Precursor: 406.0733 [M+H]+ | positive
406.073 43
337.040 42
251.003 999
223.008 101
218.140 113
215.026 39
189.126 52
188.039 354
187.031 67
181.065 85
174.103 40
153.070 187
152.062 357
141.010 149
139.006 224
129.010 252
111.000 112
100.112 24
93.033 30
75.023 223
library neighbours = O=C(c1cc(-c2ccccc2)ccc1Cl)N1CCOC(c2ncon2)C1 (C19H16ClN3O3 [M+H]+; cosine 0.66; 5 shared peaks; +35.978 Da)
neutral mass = 405.0647
formula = C19H17Cl2N3O3
smiles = Clc1ccc(Oc2ccc(C3(Cn4cncn4)OCC(C)O3)c(Cl)c2)cc1
name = Difenoconazole
instrument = Orbitrap ID-X, MSn scans merged into one pseudo-MS2
collision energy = stepped or merged NCE 20/30/40/60
